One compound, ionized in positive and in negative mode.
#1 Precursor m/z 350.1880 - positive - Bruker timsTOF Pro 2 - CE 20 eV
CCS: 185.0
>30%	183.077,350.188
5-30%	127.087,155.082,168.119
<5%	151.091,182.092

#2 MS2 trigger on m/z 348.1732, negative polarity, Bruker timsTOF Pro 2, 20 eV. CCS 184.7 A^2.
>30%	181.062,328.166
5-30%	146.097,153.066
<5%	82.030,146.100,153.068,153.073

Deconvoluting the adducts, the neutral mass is 349.1807 from 350.1880 as [M+H]+, 349.1805 from 348.1732 as [M-H]-.
{"formula": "C18H24FN3O3", "fragments": "from the [M-H]- precursor, 328.166 C18H22N3O3-, 181.062 C8H9N2O3-, 153.066 C7H9N2O2-, 146.097 C10H12N-, 82.030 C4H4NO-", "smiles": "CCN1CCN(CC(=O)NCC(C)(C)c2ccccc2F)C(=O)C1=O"}
